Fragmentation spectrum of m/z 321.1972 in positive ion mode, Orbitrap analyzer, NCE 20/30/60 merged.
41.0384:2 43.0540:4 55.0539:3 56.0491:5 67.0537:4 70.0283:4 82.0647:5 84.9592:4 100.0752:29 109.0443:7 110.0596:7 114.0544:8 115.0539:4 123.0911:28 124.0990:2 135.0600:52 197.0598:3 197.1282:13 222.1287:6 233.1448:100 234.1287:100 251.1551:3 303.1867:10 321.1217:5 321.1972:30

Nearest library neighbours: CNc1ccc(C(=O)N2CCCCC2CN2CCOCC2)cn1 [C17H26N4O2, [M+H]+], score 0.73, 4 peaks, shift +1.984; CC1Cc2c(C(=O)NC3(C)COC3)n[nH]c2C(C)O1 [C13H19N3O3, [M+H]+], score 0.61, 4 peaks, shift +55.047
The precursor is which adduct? [M+H]+
Formula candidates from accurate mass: C18H25FN2O2 (-0.3 ppm), C8H23F3N8O2 (+1.0 ppm), C20H29ClO (-2.4 ppm), C13H26ClFN6 (+2.4 ppm), C11H22F2N8O (+4.6 ppm); 10 CHNOPSFCl formulas within 5 ppm
State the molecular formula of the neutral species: C18H25FN2O2
Fragmentation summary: 303.1867 C18H24FN2O+; 234.1287 C14H17FNO+; 233.1448 C14H18FN2+; 197.1282 C10H17N2O2+; 135.0600 C9H8F+; 123.0911 C7H11N2+; 109.0443 C7H6F+; 100.0752 C5H10NO+
Which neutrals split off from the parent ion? H2O (water) to 303.1867
Notable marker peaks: 109.0443 = fluorobenzyl
Elucidated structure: CC(C)C(=O)NCC(Cc1cccc(F)c1)N1CCCCC1=O
